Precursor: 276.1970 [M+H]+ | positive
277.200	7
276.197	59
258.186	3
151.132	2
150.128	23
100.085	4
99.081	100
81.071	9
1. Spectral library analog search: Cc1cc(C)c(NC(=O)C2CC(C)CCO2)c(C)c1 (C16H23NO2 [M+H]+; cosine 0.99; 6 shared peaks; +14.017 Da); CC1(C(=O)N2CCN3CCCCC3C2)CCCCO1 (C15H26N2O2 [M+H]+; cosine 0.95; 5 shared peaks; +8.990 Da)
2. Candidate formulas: C10H25N7S (+1.8 ppm), C17H25NO2 (+4.3 ppm), C14H29NO2S (-7.9 ppm); 7 CHNOPSFCl formulas within 10 ppm
3. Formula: C17H25NO2
4. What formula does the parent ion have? C17H26NO2+
5. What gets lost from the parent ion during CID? H2O (water) to 258.186
6. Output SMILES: c1(CC)cccc(CC)c1NC(=O)C1CC(C)CCO1
7. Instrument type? Bruker timsTOF Pro 2
8. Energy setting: 20 eV
